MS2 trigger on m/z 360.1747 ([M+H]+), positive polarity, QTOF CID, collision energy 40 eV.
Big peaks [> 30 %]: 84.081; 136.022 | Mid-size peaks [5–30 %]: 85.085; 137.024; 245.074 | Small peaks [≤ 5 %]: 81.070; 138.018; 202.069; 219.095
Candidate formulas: C19H25N3O2S (+1.9 ppm), C11H29N5O4S2 (+3.7 ppm), C16H21N7O3 (-8.8 ppm), C15H21N9S (+9.4 ppm); 65 CHNOPSFCl formulas within 10 ppm. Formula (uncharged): C19H25N3O2S. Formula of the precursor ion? C19H26N3O2S+. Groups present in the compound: alcohol, urea, benzene ring, piperidine, thiazole. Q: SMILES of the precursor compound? C1(NC(=O)N2CCCCC2c2nc3ccccc3s2)CCC(O)CC1.
